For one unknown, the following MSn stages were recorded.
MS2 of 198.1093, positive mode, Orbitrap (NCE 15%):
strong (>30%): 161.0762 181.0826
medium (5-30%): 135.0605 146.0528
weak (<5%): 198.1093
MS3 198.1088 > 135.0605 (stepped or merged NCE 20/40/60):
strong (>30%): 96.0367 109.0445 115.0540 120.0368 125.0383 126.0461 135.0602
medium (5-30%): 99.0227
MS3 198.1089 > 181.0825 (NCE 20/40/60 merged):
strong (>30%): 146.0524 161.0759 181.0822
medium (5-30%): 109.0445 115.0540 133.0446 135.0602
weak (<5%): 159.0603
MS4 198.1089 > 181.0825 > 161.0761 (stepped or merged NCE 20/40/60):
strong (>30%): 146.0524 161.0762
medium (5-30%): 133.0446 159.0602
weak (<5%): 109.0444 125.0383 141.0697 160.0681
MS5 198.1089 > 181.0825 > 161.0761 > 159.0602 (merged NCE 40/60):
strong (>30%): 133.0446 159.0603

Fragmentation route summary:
C11H14F2N+ -(H3N)-> C11H11F2+ -(FH)-> C11H10F+ -(H2)-> C11H8F+
{"adduct": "[M+H]+", "formula": "C11H13F2N", "smiles": "NCC(=CF)CCc1ccc(F)cc1", "name": "Mofegiline"}
